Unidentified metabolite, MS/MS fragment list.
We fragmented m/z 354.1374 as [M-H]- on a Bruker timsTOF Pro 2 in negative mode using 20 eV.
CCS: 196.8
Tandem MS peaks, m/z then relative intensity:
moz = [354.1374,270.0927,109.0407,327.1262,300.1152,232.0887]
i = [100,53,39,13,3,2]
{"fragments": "327.1262 C17H16FN4O2-, 109.0407 C5H5N2O-", "neutral_losses": "CHN (hydrogen cyanide) to 327.1262", "formula": "C18H18FN5O2", "groups": "amide; benzene ring; pyrazole; aryl fluoride", "smiles": "n1c(C)cc(C)n1-c1ccc(C(=O)NCc2nnc(C3CC3)o2)cc1F"}
